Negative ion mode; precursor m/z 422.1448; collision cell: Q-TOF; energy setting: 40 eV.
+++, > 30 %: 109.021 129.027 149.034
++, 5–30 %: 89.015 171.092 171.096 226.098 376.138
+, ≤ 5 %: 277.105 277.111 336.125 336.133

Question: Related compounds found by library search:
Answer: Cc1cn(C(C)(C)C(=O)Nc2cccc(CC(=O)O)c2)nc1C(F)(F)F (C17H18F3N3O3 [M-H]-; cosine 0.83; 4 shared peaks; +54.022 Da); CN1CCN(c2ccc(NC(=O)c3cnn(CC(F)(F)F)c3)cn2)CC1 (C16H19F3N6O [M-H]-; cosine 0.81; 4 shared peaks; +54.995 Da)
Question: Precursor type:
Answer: [M+HCOO]-
Question: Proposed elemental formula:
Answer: C18H18F3N5O
Question: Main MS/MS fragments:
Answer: 149.034 C5H4F3N2-, 129.027 C5H3F2N2-, 109.021 C5H2FN2-
Question: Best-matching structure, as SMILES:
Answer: CN(C)c1cc(CNC(=O)c2cnn(CC(F)(F)F)c2)c2ccccc2n1
